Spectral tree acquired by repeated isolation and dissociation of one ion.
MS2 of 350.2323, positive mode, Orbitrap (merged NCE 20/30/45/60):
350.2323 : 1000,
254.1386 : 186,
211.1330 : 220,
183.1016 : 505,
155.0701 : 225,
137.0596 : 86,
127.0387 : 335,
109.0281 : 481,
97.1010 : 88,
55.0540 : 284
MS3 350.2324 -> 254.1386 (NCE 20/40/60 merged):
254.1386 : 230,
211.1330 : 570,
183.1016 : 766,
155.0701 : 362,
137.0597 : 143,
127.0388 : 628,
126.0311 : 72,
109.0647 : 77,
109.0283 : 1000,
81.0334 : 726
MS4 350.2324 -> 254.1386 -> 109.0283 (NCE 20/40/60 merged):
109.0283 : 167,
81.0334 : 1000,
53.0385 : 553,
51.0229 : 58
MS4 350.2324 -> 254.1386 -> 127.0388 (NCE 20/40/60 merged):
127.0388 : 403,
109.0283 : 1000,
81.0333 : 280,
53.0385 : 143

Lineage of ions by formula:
C20H32NO4+ -(C7H12)-> C13H20NO4+
ADDUCT	[M+H]+
FORMULA	C20H31NO4
SMILES	CCOc1cc(C(=O)NC2CCCCC2C)cc(OCC)c1OCC
NAME	3,4,5-triethoxy-N-(2-methylcyclohexyl)benzamide
